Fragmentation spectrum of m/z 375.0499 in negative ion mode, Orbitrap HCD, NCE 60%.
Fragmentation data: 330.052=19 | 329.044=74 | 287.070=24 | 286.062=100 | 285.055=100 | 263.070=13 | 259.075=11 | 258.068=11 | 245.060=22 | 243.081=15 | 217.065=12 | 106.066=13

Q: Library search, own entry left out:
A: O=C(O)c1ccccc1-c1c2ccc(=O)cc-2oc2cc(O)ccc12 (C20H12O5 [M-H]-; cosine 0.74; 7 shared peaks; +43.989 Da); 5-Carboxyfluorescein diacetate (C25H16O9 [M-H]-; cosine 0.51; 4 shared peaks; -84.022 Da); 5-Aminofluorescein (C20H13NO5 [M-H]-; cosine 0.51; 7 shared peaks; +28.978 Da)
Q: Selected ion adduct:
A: [M-H]-
Q: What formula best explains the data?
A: C21H12O7
Q: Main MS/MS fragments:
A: 330.052 C20H10O5-, 329.044 C20H9O5-, 287.070 C19H11O3-, 286.062 C19H10O3-, 285.055 C19H9O3-
Q: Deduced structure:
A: c12ccc(O)cc1Oc1cc(O)ccc1C21OC(=O)c2ccc(C(=O)O)cc21
Q: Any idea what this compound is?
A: 6-Carboxyfluorescein
